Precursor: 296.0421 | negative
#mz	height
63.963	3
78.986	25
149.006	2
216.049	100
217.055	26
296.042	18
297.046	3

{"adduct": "[M-H]-", "candidate_formulas": "C13H15NO3S2 (+0.1 ppm), C11H15ClF2NO2P (-1.1 ppm), C12H15Cl2F2NO (-1.7 ppm), C9H11N7OS2 (+9.2 ppm); 47 CHNOPSFCl formulas within 10 ppm", "formula": "C13H15NO3S2", "fragments": "216.049 C12H10NOS-; 78.986 CH3O2S-", "smiles": "CC(C)(c1nc(-c2ccc(O)cc2)cs1)S(C)(=O)=O", "instrument": "Bruker timsTOF Pro 2", "collision_energy": "20 eV", "ccs": "172.3"}
